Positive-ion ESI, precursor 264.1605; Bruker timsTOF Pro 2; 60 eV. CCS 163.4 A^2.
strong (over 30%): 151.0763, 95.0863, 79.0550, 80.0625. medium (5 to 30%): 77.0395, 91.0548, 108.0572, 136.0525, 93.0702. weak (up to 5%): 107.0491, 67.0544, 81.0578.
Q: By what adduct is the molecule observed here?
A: [M+H]+
Q: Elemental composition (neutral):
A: C15H21NO3
Q: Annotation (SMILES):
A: C=CC1OCCC1NC(=O)c1cc(CC)c(CC)o1
